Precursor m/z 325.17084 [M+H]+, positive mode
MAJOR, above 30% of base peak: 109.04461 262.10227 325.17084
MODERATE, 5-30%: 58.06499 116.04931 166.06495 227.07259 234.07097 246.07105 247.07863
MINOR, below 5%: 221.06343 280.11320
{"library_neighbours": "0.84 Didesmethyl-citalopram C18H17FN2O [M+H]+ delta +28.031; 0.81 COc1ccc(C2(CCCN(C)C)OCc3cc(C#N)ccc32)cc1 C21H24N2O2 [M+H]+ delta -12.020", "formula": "C20H21FN2O", "smiles": "c1(C#N)ccc2c(c1)COC2(CCCN(C)C)c1ccc(F)cc1", "name": "Escitalopram", "instrument": "Orbitrap ID-X", "collision_energy": "merged NCE 20/30/60"}
